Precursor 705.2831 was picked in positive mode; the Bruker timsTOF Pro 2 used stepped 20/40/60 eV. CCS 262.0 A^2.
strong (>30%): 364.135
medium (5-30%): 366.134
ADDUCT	[2M+Na]+
NEUTRAL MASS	341.1461
FORMULA	C17H24FNO3S
PRECURSOR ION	C34H48F2N2NaO6S2+
FRAGMENTS	364.135 C17H24FNNaO3S+
